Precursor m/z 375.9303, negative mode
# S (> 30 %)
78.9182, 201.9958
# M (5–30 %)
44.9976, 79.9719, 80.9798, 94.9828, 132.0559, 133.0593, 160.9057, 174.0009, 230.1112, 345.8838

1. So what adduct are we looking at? [M-H]-
2. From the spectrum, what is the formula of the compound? C12H12BrNO4S2
3. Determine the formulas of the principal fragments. 345.8838 C10H5BrNO4S2-, 160.9057 C4H2BrS-, 80.9798 C4HS-, 79.9719 C4S-, 78.9182 Br-
4. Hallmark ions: 78.9182 = bromide
5. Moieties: methoxy; aniline nitrogen; sulfonamide; benzene ring; thiophene; aryl bromide
6. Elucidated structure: COc1ccc(OC)c(NS(=O)(=O)c2ccc(Br)s2)c1
7. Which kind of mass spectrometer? Orbitrap ID-X
8. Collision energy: NCE 60
